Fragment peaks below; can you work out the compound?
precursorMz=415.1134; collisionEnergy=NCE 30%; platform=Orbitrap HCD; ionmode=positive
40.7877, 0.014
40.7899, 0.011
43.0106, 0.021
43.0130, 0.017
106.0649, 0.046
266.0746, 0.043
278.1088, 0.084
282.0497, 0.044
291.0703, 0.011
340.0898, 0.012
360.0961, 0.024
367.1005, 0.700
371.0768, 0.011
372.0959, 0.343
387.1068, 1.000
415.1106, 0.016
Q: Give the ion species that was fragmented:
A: [M+H]+
Q: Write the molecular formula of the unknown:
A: C22H15FN6S
Q: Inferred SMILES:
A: Cc1ccc(-n2nnnc2-c2cnc(-c3cccs3)nc2-c2ccccc2F)cc1
